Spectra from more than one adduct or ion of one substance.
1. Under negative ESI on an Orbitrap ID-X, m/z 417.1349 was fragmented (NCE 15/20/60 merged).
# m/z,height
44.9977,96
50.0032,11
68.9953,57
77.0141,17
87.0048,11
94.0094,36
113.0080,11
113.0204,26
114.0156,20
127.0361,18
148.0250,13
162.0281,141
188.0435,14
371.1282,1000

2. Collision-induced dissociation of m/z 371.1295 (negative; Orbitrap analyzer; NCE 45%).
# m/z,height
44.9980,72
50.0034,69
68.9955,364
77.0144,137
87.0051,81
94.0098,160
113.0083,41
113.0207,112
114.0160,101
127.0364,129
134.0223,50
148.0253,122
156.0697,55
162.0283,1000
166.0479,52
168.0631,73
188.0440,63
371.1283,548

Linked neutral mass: 372.1367 from 417.1349 as [M+HCOO]-, 372.1368 from 371.1295 as [M-H]-
Neutral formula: C17H17F5N4
Q: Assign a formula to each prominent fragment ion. from the [M-H]- precursor, 162.0283 C5H3F3N3-; 148.0253 C5H3F3N2-; 127.0364 C7H5F2-; 77.0144 C4HN2-; 68.9955 CF3-
Structure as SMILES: c1c(CN2CCC(Nc3ccc(C(F)(F)F)nn3)CC2)ccc(F)c1F
